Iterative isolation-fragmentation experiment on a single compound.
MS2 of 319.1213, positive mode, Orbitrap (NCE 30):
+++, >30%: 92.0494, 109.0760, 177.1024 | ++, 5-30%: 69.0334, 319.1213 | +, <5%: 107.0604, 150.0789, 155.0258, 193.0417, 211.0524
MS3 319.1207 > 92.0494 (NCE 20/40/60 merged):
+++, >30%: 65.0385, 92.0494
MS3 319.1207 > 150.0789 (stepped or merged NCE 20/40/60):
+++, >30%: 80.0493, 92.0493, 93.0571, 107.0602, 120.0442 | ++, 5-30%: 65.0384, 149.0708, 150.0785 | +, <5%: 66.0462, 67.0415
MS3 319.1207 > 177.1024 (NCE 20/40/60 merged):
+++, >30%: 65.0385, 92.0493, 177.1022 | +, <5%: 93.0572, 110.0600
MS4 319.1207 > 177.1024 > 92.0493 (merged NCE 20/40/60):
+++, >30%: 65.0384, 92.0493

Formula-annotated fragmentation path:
C17H20ClN2O2+ -(C11H14ClNO2)-> C6H6N+
C17H20ClN2O2+ -(C9H10ClO)-> C8H10N2O+
C17H20ClN2O2+ -(C7H7ClO)-> C10H13N2O+ -(C4H7NO)-> C6H6N+
1. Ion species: [M+H]+
2. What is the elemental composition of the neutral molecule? C17H19ClN2O2
3. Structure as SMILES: Cc1cc(Cl)ccc1OCCCC(=O)NCc1cccnc1
